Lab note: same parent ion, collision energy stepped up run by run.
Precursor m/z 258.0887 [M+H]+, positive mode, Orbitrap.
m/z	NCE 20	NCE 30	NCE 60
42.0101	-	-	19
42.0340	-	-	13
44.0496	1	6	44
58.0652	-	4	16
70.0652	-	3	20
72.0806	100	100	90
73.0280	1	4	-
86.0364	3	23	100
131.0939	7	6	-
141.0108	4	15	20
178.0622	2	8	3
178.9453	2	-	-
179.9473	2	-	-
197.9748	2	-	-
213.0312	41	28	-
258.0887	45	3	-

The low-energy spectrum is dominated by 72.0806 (C4H10N+), the high-energy spectrum by 86.0364 (C4H6O2+).
{"fragments": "213.0312 C10H10ClO3+, 141.0108 C7H6ClO+, 86.0364 C4H6O2+, 72.0806 C4H10N+, 70.0652 C4H8N+, 58.0652 C3H8N+, 44.0496 C2H6N+, 42.0340 C2H4N+", "formula": "C12H16ClNO3", "smiles": "CN(C)CCOC(=O)COc1ccc(Cl)cc1", "name": "meclofenoxate"}
